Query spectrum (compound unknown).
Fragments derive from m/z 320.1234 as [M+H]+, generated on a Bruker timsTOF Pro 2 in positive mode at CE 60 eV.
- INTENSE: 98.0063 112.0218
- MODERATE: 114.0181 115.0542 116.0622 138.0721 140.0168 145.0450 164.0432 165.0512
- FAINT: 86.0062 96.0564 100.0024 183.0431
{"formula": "C16H18FN3OS", "rdbe": "9", "smiles": "O=C(CCc1nccs1)N1CCN(c2ccccc2F)CC1"}
